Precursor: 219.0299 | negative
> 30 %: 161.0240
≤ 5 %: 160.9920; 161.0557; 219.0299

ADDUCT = [M-H]-
NEUTRAL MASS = 220.0372
CANDIDATE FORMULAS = C11H8O5 (0.0 ppm), C7H4F4N4 (-0.1 ppm), C12H12S2 (-3.9 ppm), C6H11F3O3S (-4.2 ppm), C4H11ClF2N4S (+4.9 ppm); 7 CHNOPSFCl formulas within 5 ppm
FORMULA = C11H8O5
PRECURSOR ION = C11H7O5-
CLASS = Coumarins and derivatives
GROUPS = carboxylic acid, benzene ring
SMILES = O=C(O)COc1ccc2ccc(=O)oc2c1
INSTRUMENT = Orbitrap ID-X
COLLISION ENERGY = 15% (normalized)
